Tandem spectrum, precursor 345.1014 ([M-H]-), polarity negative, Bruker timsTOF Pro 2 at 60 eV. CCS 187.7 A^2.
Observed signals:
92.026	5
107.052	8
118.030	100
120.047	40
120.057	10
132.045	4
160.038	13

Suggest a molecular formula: C18H19ClN2O3. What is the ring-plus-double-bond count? 10. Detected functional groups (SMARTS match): amide, methoxy, benzene ring, aryl chloride. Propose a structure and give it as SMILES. COc1ccc(CNC(=O)CNC(=O)c2ccc(C)cc2Cl)cc1. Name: 2-[(2-chloro-4-methylphenyl)formamido]-N-[(4-methoxyphenyl)methyl]acetamide.
